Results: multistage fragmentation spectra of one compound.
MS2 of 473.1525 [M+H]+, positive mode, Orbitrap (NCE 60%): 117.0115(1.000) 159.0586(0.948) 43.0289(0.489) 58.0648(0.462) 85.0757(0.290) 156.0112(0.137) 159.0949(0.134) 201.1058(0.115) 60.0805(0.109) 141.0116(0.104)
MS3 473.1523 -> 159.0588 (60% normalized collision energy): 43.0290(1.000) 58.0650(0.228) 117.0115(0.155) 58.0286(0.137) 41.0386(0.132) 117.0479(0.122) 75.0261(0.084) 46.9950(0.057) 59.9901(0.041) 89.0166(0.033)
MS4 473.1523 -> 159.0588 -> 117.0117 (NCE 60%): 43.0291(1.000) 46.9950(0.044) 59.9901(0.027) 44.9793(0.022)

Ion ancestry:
C19H29N4O6S2+ -(C13H18N2O5S)-> C6H11N2OS+ -(C3H6)-> C3H5N2OS+
Formula: C19H28N4O6S2
Class: Organoheterocyclic compounds > Lactams > Beta lactams
Smiles: CC(=O)OCC1=C(C(=O)O)N2C(=O)C(NC(=O)CSC(=NC(C)C)NC(C)C)C2SC1
Name: Cefathiamidine
